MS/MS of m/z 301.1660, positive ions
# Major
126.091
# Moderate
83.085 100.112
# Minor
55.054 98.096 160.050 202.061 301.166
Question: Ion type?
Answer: [M+H]+
Question: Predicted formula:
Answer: C16H20N4O2
Question: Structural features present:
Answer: urea, benzene ring
Question: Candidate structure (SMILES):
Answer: Cc1nc(-c2ccccc2NC(=O)N2CCCCCC2)no1
Question: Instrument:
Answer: Orbitrap ID-X
Question: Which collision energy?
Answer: NCE 20
